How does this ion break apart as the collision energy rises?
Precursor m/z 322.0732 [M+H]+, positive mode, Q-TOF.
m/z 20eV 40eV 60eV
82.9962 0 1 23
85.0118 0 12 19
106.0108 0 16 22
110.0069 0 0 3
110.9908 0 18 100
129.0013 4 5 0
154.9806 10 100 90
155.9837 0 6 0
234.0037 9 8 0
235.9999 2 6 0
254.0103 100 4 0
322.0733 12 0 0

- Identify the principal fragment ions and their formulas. 254.0103 C8H7F3NO3S+, 154.9806 C6H3O3S+, 106.0108 C3H2F2NO+
- Deduce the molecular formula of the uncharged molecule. C13H14F3NO3S
- Assigned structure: N(CC1CCC1)(CC(F)(F)F)C(=O)c1ccc(C(=O)O)s1
- Chemical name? 5-[(cyclobutylmethyl)(2,2,2-trifluoroethyl)carbamoyl]thiophene-2-carboxylic acid
